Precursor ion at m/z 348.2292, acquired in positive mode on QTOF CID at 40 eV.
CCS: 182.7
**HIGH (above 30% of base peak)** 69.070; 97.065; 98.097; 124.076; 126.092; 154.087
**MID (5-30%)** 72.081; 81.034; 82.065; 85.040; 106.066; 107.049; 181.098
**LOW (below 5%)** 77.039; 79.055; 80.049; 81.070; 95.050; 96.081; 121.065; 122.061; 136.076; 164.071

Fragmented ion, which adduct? [M+H]+. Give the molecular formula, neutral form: C19H29N3O3. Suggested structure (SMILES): Cc1ccc(C(CNC(=O)CNC(=O)C2CCCC2)N2CCCC2)o1.
